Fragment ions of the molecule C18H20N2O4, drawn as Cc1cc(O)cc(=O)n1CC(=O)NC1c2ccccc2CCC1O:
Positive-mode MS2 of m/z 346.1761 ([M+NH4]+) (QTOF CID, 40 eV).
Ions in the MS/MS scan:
Strong [30-100%]: 79.0557 [C6H7+],107.0493 [C7H7O+],140.0710 [C7H10NO2+] | Medium [5-30%]: 77.0398 [C6H5+],91.0547 [C7H7+],104.0497 [C7H6N+],108.0819 [C7H10N+],122.0614 [C7H8NO+]
CCS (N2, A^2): 189.0
